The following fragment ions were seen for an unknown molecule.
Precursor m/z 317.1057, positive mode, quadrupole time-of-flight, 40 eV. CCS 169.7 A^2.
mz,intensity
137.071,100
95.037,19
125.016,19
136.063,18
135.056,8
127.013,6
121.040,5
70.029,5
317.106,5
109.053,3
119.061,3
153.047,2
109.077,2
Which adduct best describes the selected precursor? [M+H]+. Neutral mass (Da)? 316.0979. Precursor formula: C17H18ClN2O2+. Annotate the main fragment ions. 137.071 C7H9N2O+; 136.063 C7H8N2O+; 135.056 C7H7N2O+; 125.016 C7H6Cl+; 121.040 C6H5N2O+; 70.029 C3H4NO+. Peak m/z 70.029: C3H4NO+. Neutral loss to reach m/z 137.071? C10H9ClO. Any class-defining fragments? 125.016 = chlorobenzyl. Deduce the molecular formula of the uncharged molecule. C17H17ClN2O2. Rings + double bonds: 10. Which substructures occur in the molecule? amide, benzene ring, pyridine, aryl chloride. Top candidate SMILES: c12ccncc1N(C(=O)C(C)Cc1ccc(Cl)cc1)CCO2.
